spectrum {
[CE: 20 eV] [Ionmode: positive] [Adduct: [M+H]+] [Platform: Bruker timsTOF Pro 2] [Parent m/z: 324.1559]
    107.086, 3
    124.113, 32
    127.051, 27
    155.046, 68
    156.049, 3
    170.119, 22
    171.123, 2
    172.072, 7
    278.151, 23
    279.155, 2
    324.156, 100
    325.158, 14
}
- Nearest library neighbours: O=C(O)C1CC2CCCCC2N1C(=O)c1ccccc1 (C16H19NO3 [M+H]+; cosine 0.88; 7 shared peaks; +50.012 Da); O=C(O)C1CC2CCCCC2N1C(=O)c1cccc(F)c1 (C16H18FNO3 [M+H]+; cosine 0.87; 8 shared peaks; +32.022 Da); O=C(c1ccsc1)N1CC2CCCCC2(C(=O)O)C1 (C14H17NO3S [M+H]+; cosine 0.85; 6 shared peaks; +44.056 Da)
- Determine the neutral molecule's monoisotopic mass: 323.1481
- Formula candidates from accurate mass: C15H21N3O5 (+1.6 ppm), C16H17N7O (-2.6 ppm), C13H26FN3OS2 (-4.7 ppm), C13H18FN7O2 (-6.1 ppm); 34 CHNOPSFCl formulas within 10 ppm
- Which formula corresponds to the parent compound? C15H21N3O5
- Annotated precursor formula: C15H22N3O5+
- Compound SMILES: Cc1noc(COCC(=O)N2C(C(=O)O)CC3CCCCC32)n1
